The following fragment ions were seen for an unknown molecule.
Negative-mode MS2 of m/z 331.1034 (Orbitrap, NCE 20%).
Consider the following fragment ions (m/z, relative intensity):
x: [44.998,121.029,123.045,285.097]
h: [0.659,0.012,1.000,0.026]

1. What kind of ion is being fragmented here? [M+HCOO]-
2. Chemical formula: C13H18O7
3. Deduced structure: OCc1ccccc1OC1OC(CO)C(O)C(O)C1O
4. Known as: salicin
5. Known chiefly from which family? Salicaceae
